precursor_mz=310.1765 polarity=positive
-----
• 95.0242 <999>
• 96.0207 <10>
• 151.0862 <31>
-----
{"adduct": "[M+H]+", "candidate_formulas": "C15H23N3O4 (+1.2 ppm), C10H24ClN7O2 (+4.0 ppm), C14H28ClNO4 (-4.7 ppm), C15H24ClN5 (-9.1 ppm); 21 CHNOPSFCl formulas within 10 ppm", "formula": "C15H23N3O4", "precursor_ion": "C15H24N3O4+", "fragments": "151.0862 C8H11N2O+; 95.0242 C4H3N2O+", "smiles": "CC(C)(C)n1cc(C(=O)N(CC(=O)O)C2CCOCC2)cn1", "name": "2-[1-(1-tert-butyl-1H-pyrazol-4-yl)-N-(oxan-4-yl)formamido]acetic acid", "instrument": "Bruker timsTOF Pro 2", "collision_energy": "40 eV", "ccs": "175.2"}
